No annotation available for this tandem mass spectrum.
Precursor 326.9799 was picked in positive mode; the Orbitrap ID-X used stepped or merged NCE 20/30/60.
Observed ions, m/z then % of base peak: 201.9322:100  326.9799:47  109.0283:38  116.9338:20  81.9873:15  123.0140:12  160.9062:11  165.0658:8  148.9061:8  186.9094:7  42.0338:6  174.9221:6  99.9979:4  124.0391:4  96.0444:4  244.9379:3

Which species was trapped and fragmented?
[M+H]+
What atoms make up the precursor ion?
C12H12BrN2O2S+
Give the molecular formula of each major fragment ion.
201.9322 C6H5BrNS+, 160.9062 C4H2BrS+, 123.0140 C6H5NS+, 109.0283 C6H5O2+, 81.9873 C4H2S+
Neutral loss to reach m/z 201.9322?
C6H7NO2
Give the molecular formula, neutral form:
C12H11BrN2O2S
Sum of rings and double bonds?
8
Substance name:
N'-[1-(5-bromo-2-thienyl)ethylidene]-2-methyl-3-furohydrazide
In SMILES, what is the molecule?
CC(=NNC(=O)c1ccoc1C)c1ccc(Br)s1
